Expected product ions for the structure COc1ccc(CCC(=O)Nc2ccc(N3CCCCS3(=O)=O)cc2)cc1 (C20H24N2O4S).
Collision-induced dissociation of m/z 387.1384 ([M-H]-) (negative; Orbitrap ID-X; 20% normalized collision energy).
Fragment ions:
s [30-100%] at m/z 63.962 [O2S-], 64.970 [HO2S-], 321.160 [C20H21N2O2-], 323.175 [C20H23N2O2-], 387.137 [C20H23N2O4S-].
